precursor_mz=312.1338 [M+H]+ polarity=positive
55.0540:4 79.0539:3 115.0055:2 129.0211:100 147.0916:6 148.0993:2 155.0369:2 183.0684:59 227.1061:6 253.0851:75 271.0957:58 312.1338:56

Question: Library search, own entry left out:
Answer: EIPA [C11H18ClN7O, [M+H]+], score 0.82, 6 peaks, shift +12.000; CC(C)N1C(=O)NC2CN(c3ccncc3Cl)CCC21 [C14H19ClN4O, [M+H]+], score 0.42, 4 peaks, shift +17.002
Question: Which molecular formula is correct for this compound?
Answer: C12H18ClN7O
Question: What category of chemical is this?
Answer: Pyrazines
Question: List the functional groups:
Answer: guanidine; aryl chloride
Question: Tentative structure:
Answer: O=C(N=C(N)N)c1nc(Cl)c(N2CCCCCC2)nc1N
Question: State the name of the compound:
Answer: n,n-hexamethyleneamiloride
Question: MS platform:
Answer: Orbitrap ID-X
Question: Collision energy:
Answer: stepped or merged NCE 20/30/60
